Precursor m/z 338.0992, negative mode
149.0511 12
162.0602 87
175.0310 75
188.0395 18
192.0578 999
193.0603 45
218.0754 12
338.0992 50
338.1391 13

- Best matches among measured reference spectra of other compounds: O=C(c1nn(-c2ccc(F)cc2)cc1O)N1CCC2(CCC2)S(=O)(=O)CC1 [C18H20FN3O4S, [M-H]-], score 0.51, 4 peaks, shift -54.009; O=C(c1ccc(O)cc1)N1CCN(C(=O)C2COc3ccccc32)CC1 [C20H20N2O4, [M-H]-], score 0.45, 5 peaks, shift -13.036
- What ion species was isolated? [M-H]-
- Calc. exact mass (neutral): 339.1053
- What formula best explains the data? C15H18FN3O3S
- Ion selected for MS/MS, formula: C15H17FN3O3S-
- From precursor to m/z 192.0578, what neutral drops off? C6H10O2S
- Identity: 1-[(4-cyano-3-fluorophenyl)methyl]-3-(6-methyl-1,1-dioxo-1lambda6-thian-3-yl)urea
- Inferred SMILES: CC1CCC(NC(=O)NCc2ccc(C#N)c(F)c2)CS1(=O)=O
- MS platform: Bruker timsTOF Pro 2
- Energy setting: 20 eV
- CCS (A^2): 180.1
